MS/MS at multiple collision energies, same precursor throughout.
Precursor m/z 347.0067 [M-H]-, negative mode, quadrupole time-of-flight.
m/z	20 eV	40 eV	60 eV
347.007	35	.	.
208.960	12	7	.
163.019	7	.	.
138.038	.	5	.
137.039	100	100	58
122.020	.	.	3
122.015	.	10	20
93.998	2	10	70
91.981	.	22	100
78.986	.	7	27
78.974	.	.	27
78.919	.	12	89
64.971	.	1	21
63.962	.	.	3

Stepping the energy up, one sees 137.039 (C3H9N2O2S-) lose its lead to 91.981 (CH2NO2S-).
FRAGMENTS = 208.960 C9H6BrO-; 137.039 C3H9N2O2S-; 122.015 C2H6N2O2S-; 93.998 CH4NO2S-; 91.981 CH2NO2S-; 78.986 CH3O2S-; 78.974 HNO2S-; 78.919 Br-
FORMULA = C12H17BrN2O3S
SMILES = Cc1ccc(CC(=O)NCCNS(C)(=O)=O)cc1Br
NAME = 2-(3-bromo-4-methylphenyl)-N-(2-methanesulfonamidoethyl)acetamide
